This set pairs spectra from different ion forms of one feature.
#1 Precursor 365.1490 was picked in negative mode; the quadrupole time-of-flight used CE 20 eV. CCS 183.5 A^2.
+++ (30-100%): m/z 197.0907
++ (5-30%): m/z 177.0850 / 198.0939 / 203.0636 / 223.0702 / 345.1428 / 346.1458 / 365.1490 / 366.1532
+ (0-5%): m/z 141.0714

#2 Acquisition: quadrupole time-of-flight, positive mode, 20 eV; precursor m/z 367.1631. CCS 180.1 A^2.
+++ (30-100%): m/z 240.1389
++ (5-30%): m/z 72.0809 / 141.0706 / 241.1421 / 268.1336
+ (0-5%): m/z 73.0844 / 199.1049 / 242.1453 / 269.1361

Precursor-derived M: 366.1563 from 365.1490 as [M-H]-, 366.1558 from 367.1631 as [M+H]+.
FORMULA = C19H21F3N2O2
FRAGMENTS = from the [M-H]- precursor, 345.1428 C19H19F2N2O2-, 223.0702 C8H10F3N2O2-, 203.0636 C8H9F2N2O2-, 197.0907 C7H12F3N2O-, 177.0850 C7H11F2N2O-
NAME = 3-methyl-2-[2-(naphthalen-1-yl)acetamido]-N-(2,2,2-trifluoroethyl)butanamide
SMILES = C(=O)(Cc1cccc2ccccc12)NC(C(=O)NCC(F)(F)F)C(C)C
